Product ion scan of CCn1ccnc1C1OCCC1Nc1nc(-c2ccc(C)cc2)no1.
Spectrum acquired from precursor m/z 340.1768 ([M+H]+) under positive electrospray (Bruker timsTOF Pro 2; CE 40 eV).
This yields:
strong (>30%): 208.109 190.098 [C10H12N3O+] 178.098 [C9H12N3O+] 162.067 [C8H8N3O+] 159.056 [C9H7N2O+]
medium (5-30%): 188.083 [C10H10N3O+] 165.103 [C9H13N2O+] 91.055 [C7H7+]
CCS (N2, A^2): 182.7
